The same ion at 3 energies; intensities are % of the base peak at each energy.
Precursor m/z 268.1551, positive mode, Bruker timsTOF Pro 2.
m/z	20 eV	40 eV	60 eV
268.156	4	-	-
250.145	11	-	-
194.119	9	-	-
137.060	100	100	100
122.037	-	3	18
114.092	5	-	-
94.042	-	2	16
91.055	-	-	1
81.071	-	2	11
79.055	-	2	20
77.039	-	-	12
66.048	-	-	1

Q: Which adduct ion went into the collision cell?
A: [M+H]+
Q: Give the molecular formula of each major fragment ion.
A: 250.145 C14H20NO3+; 137.060 C8H9O2+; 122.037 C7H6O2+; 94.042 C6H6O+; 81.071 C6H9+; 79.055 C6H7+; 77.039 C6H5+
Q: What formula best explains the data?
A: C14H21NO4
Q: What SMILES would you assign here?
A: CCc1cc(C)c(C(=O)N(CC)CC(C)C(=O)O)o1
